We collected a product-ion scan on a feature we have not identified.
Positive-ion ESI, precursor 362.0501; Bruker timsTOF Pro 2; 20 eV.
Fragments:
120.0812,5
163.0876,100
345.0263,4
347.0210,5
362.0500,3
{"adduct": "[M+H]+", "neutral_mass": "361.0426", "precursor_ion": "C16H17BrN3O2+", "fragments": "345.0263 C16H14BrN2O2+; 163.0876 C9H11N2O+; 120.0812 C8H10N+", "neutral_losses": "H3N (ammonia) to 345.0263", "formula": "C16H16BrN3O2", "rdbe": "10", "groups": "amide, aniline nitrogen, benzene ring, aryl bromide", "smiles": "Cc1c(NCC(=O)Nc2ccc(Br)cc2)cccc1C(N)=O"}
